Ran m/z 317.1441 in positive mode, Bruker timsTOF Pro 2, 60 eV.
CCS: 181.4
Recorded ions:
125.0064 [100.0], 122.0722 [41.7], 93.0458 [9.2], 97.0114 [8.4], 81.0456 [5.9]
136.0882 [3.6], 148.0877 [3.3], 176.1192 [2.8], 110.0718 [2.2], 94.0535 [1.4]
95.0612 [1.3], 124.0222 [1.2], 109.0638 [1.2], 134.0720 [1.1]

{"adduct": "[M+H]+", "neutral_mass": "316.1358", "precursor_ion": "C16H21N4OS+", "fragments": "125.0064 C6H5OS+, 122.0722 C6H8N3+, 93.0458 C5H5N2+", "formula": "C16H20N4OS", "rdbe": "9", "groups": "amide, aniline nitrogen, piperidine, thiophene, pyrimidine", "name": "5-methyl-N-[1-(2-methylpyrimidin-4-yl)piperidin-4-yl]thiophene-2-carboxamide", "smiles": "Cc1nccc(N2CCC(NC(=O)c3ccc(C)s3)CC2)n1"}
